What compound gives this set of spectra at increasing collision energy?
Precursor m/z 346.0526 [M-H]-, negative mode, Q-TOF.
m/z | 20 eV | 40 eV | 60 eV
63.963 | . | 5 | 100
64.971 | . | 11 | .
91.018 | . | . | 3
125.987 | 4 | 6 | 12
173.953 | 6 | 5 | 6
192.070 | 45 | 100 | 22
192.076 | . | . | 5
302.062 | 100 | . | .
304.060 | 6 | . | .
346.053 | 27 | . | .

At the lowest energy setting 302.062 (C13H17ClNO3S-) is the base peak; at the highest, 63.963 (O2S-) is.
1. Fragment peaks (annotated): 302.062 C13H17ClNO3S-, 192.070 C7H14NO3S-, 64.971 HO2S-, 63.963 O2S-
2. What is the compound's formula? C14H18ClNO5S
3. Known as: rac-3-chloro-5-{[(2R,7S)-2,7-dimethyl-1,4-oxazepan-4-yl]sulfonyl}benzoic acid
4. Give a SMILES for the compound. CC1CCN(S(=O)(=O)c2cc(Cl)cc(C(=O)O)c2)CC(C)O1
